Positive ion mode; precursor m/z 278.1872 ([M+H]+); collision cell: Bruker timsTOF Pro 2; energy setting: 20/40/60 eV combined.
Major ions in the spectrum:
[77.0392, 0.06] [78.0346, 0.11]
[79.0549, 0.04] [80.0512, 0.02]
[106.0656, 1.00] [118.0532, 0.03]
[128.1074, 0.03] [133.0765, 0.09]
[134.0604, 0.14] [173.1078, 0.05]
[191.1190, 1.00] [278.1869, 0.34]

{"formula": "C15H23N3O2", "smiles": "CCc1cccnc1C(=O)NCC(C)N1CCOCC1"}
